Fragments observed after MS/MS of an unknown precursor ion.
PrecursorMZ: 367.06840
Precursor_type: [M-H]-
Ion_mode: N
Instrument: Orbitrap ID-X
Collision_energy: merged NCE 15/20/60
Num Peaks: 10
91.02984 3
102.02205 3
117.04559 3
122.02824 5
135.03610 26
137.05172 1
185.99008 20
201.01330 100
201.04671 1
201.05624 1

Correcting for [M-H]-, the parent compound comes out at 367.06840 + 1.0073 = 368.0757 Da.
formula_candidates=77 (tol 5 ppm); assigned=C15H14F2N4O3S; error=+0.6 ppm; rdbe=10
Diagnostic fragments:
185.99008 C6H3FN2O2S-, loss of C9H10FN2O
135.03610 C7H4FN2-, loss of C8H9FN2O3S
117.04559 C7H5N2-, loss of C8H8F2N2O3S
91.02984 C5H3N2-, loss of C10H10F2N2O3S
Rough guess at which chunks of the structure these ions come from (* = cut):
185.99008 *N1c2ccc(F)cc2N(*)S1(=O)=O
Pretty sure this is CN1c2ccc(F)cc2N(CCNC(=O)c2ccncc2F)S1(=O)=O - formula checks out as C15H14F2N4O3S.
